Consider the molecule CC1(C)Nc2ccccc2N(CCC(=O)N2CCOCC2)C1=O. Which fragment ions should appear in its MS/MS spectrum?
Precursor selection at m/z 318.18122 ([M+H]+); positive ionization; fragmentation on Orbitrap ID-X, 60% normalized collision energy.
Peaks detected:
strong (>30%): 161.10715
medium (5-30%): 133.07581 144.08059 146.08368
weak (<5%): 55.01759 88.07535 119.06012 149.10719 185.10737 203.11809
